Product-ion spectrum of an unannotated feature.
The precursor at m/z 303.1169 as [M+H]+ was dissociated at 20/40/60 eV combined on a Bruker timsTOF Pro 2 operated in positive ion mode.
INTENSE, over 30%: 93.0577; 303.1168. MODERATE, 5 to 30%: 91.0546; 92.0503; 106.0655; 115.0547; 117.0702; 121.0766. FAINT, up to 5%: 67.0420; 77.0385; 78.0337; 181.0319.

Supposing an [M+H]+ ion, M works out to 303.1169 - 1.0073 = 302.1096 Da.
Accurate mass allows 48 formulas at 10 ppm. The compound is C16H18N2O2S (+2.4 ppm, 9 rings plus double bonds).
Working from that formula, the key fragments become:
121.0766 C7H9N2+, loss of C9H10O2S
117.0702 C9H9+, loss of C7H10N2O2S
115.0547 C9H7+, loss of C7H12N2O2S
106.0655 C7H8N+, loss of C9H11NO2S
93.0577 C6H7N+, loss of C10H12NO2S
92.0503 C6H6N+, loss of C10H13NO2S
91.0546 C7H7+, loss of C9H12N2O2S; benzyl/tropylium
Which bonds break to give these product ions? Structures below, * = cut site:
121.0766 *NCCc1cccnc1
117.0702 *c1ccc2c(c1)CCC2
115.0547 *c1ccc2c(c1)CCC2
106.0655 *CCc1cccnc1
What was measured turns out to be O=S(=O)(NCCc1cccnc1)c1ccc2c(c1)CCC2, i.e. C16H18N2O2S.
